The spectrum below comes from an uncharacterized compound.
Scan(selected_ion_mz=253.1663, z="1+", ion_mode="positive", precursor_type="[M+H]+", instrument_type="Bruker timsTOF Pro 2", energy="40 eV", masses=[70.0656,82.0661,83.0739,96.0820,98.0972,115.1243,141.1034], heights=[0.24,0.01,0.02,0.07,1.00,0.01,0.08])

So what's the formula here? C12H20N4O2. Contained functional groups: tertiary amine, urea, piperidine. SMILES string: Cc1noc(C)c1NC(=O)NC1CCN(C)CC1.
